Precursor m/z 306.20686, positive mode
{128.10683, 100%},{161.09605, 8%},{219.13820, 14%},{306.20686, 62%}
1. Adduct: [M+H]+
2. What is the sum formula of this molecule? C18H27NO3
3. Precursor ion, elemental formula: C18H28NO3+
4. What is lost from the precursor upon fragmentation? C4H9NO (morpholine) to 219.13820
5. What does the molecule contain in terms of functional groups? ester, tertiary amine, benzene ring, morpholine
6. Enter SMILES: C(=O)(OC(C)CN1CCOCC1)c1ccc(C(C)(C)C)cc1
7. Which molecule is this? 1-(morpholin-4-yl)propan-2-yl 4-tert-butylbenzoate
8. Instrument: Orbitrap ID-X
9. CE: NCE 20%
